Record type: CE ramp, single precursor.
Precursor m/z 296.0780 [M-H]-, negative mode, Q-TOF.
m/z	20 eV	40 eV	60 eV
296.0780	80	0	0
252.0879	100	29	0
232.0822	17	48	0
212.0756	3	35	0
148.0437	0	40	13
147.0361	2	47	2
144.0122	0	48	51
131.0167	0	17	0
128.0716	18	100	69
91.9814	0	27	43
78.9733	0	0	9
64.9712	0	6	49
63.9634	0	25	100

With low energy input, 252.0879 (C10H16F2NO2S-) is the prominent product ion; with high energy input, 63.9634 (O2S-) is.
For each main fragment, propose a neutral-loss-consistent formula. 252.0879 C10H16F2NO2S-, 212.0756 C10H14NO2S-, 148.0437 C5H10NO2S-, 147.0361 C5H9NO2S-, 144.0122 C5H6NO2S-, 128.0716 C6H10NO2-, 91.9814 CH2NO2S-, 64.9712 HO2S-
Which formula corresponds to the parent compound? C11H17F2NO4S
Any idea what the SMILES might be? C1CCC(C(=O)O)CN1S(=O)(=O)CC1CC(F)(F)C1
